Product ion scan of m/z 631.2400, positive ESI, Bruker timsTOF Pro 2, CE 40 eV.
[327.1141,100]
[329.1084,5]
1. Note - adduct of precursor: [2M+Na]+
2. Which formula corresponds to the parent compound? C16H20N2O2S
3. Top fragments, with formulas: 327.1141 C16H20N2NaO2S+
4. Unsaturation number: 8
